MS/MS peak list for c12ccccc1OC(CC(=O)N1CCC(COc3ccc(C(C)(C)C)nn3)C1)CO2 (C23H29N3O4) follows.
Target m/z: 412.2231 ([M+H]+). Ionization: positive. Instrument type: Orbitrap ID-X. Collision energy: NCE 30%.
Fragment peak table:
56.049 28 C3H6N+
84.080 999 C5H10N+
135.044 24 C8H7O2+
150.091 21 C9H12NO+
153.102 68 C8H13N2O+
177.054 22 C10H9O3+
236.176 249 C13H22N3O+
260.128 285 C15H18NO3+
302.187 39 C17H24N3O2+
303.194 25
412.223 160 C23H30N3O4+
